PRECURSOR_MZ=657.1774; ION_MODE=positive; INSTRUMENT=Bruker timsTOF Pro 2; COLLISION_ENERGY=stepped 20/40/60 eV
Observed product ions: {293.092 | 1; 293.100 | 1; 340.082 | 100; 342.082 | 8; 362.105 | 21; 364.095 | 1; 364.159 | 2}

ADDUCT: [2M+Na]+
FORMULA: C13H19NO6S
PRECURSOR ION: C26H38N2NaO12S2+
NAME: (2S,3S)-3-hydroxy-2-[4-(propan-2-yloxy)benzenesulfonamido]butanoic acid
SMILES: CC(C)Oc1ccc(S(=O)(=O)NC(C(=O)O)C(C)O)cc1
